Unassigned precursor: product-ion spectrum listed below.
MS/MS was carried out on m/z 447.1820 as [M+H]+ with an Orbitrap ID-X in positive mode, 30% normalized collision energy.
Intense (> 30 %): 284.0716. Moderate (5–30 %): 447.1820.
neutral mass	446.1754
precursor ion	C25H24FN4O3+
fragments	284.0716 C16H11FNO3+
formula	C25H23FN4O3
rdbe	16
groups	amide; lactam; benzene ring; pyridine; piperazine; aryl fluoride
smiles	O=C(c1ccc2c(c1)N(Cc1ccc(F)cc1)C(=O)CO2)N1CCN(c2ccccn2)CC1
name	4-[(4-FLUOROPHENYL)METHYL]-6-[4-(PYRIDIN-2-YL)PIPERAZINE-1-CARBONYL]-3,4-DIHYDRO-2H-1,4-BENZOXAZIN-3-ONE
